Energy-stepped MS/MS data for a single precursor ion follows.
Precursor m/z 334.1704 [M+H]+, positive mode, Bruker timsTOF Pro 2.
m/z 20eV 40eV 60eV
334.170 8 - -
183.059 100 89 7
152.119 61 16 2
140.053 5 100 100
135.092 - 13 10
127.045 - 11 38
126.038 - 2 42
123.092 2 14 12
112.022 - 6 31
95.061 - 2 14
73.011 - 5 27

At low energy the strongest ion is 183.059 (C8H11N2OS+), but at high energy 140.053 (C7H10NS+) outgrows it.
Question: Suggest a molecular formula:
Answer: C16H23N5OS
Question: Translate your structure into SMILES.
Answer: Cc1cnc(C(C)CNC(=O)N2CCC(c3cnn(C)c3)C2)s1
